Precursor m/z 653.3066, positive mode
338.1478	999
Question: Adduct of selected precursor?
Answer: [2M+Na]+
Question: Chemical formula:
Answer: C17H21N3O3
Question: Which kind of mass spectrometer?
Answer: Bruker timsTOF Pro 2
Question: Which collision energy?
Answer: 20 eV
Question: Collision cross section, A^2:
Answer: 269.8
